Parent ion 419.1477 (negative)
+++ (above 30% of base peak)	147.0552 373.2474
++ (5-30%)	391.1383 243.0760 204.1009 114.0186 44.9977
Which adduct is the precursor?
[M-H]-
Give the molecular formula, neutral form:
C21H20N6O4
MS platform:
Orbitrap ID-X
Energy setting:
20% (normalized)
